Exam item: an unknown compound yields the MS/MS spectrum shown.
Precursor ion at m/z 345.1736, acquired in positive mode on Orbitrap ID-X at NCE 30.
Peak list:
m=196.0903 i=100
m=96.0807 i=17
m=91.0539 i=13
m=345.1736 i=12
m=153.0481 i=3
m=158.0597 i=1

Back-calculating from [M+H]+, 345.1736 - 1.0073 yields a neutral mass of 344.1663 Da.
The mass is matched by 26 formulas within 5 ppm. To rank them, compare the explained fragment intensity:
C18H24N4OS -2.2 ppm, 100%
C16H26FN2O3P -0.5 ppm, 99%
C17H26ClFN2O2 -1.0 ppm, 99%
C11H21FN10S +2.3 ppm, 99%
C18H21FN4O2 +4.3 ppm, 98%
Tie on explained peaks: C18H24N4OS vs C11H21FN10S. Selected C18H24N4OS at -2.2 ppm, RDBE 9.
Can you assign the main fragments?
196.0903 C9H14N3S+, loss of C9H11NO
96.0807 C6H10N+, loss of C12H15N3OS
91.0539 C7H7+, loss of C11H18N4OS
Substructure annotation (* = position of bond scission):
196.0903 *CN1CCC(c2nnc(C)s2)CC1
96.0807 *CN1CCC(*)CC1
The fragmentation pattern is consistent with Cc1nnc(C2CCN(CC(=O)Nc3ccc(C)c(C)c3)CC2)s1, formula C18H24N4OS.
